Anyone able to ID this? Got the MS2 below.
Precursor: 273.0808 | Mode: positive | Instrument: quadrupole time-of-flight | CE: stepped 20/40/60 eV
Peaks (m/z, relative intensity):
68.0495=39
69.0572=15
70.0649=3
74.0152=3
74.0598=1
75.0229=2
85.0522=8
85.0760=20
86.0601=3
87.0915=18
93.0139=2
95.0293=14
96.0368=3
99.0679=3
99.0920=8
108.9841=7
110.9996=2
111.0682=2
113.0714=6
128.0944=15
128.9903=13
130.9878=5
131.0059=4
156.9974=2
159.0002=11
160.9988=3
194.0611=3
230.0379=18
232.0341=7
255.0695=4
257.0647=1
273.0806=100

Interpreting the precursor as [M+H]+ gives M = 273.0808 - 1.0073, i.e. 272.0735 Da.
10 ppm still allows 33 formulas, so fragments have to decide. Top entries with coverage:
C7H11F3N4O4 +1.0 ppm, 73%
C12H14ClFN2O2 +2.7 ppm, 86%
C11H14FN2O3P +3.4 ppm, 86%
Although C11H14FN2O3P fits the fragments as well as C12H14ClFN2O2 does, the formula is C12H14ClFN2O2 (+2.7 ppm, RDBE 6).
Identify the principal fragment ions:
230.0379 C10H10ClFNO2+, loss of C2H5N
128.0944 C6H12N2O+, loss of C6H3ClFO
95.0293 C6H4F+, loss of C6H11ClN2O2
87.0915 C4H11N2+, loss of C8H4ClFO2
85.0760 C4H9N2+, loss of C8H6ClFO2
69.0572 C4H7N+, loss of C8H8ClFNO2
68.0495 C4H6N+, loss of C8H9ClFNO2
What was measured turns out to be O=C(COc1ccc(F)cc1Cl)N1CCNCC1, i.e. C12H14ClFN2O2.
